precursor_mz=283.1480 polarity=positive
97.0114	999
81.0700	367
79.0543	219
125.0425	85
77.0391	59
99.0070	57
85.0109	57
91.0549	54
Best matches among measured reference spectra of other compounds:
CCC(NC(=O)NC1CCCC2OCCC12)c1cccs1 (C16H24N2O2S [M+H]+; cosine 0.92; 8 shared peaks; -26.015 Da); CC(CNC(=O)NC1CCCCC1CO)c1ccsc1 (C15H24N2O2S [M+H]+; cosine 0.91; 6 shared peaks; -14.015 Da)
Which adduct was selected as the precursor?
[M+H]+
How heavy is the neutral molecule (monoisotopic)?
282.1402
Elemental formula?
C14H22N2O2S
Precursor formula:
C14H23N2O2S+
Give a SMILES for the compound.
CC(CNC(=O)NCC1CCC(O)C1)c1ccsc1
Which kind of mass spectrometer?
Bruker timsTOF Pro 2
Energy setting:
60 eV
CCS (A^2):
162.2
